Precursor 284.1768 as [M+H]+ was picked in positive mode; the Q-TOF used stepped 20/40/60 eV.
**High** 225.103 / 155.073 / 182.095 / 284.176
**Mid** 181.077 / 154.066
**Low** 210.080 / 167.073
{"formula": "C17H21N3O", "smiles": "N(C(=O)N(C)CC)C(C)c1ccc(-c2ccncc2)cc1"}
